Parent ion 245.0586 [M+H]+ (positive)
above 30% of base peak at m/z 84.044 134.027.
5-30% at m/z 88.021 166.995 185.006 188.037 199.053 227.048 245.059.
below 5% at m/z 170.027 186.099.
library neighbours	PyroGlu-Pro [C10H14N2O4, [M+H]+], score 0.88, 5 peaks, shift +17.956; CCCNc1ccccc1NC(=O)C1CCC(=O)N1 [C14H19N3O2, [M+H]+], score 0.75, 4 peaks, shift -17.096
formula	C9H12N2O4S
groups	carboxylic acid; amide; lactam; thioether
smiles	C(=O)(C1CCC(=O)N1)N1CSCC1C(=O)O
name	Pidotimod
instrument	Orbitrap ID-X
collision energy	NCE 20%
